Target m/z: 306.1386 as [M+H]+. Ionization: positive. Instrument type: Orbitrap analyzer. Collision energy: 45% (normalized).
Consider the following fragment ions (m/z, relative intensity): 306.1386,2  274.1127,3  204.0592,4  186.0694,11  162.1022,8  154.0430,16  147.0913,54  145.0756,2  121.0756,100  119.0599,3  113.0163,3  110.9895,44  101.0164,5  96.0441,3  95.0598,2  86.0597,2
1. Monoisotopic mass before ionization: 305.1310
2. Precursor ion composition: C14H20N5OS+
3. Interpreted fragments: 186.0694 C7H12N3OS+, 162.1022 C9H12N3+, 154.0430 C6H8N3S+, 147.0913 C9H11N2+, 121.0756 C7H9N2+
4. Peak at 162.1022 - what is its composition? C9H12N3+
5. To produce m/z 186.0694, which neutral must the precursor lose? C7H8N2
6. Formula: C14H19N5OS
7. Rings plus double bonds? 8
8. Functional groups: methoxy; aniline nitrogen; pyridine; piperazine
9. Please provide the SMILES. c1cccnc1N1CCN(c2nc(CCOC)ns2)CC1
